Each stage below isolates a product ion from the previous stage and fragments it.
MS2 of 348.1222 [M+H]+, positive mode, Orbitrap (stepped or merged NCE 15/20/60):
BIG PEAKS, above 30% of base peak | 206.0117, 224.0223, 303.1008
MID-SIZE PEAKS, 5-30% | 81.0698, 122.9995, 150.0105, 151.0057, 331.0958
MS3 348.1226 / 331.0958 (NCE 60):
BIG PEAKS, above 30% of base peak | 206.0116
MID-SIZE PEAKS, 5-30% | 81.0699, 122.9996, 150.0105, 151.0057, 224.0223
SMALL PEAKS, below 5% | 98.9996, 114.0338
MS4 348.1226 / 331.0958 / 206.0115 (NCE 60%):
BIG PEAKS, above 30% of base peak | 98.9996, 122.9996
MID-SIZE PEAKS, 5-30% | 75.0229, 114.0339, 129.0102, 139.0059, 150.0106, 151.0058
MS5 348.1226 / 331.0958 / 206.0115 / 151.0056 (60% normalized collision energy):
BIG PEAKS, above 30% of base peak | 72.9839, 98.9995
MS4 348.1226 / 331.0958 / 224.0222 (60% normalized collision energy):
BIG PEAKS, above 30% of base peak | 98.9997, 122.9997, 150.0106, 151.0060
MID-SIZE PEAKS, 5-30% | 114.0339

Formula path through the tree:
C16H19ClN5O2+, minus H3N gives C16H16ClN4O2+, minus C7H11NO gives C9H5ClN3O+, minus C2HNO gives C7H4ClN2+
{"formula": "C16H18ClN5O2", "smiles": "NC(=O)C1(NC(=O)c2cnn(-c3ccc(Cl)cc3)n2)CCCCC1"}
